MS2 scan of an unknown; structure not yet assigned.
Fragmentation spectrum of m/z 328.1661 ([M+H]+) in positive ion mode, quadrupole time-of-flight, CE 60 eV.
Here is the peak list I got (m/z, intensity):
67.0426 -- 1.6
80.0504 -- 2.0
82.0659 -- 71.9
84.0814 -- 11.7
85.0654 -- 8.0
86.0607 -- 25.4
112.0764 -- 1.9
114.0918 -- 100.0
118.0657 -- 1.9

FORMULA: C18H21N3O3
SMILES: COC1CCN(Cc2nc(C(=O)N3Cc4ccccc4C3)co2)C1
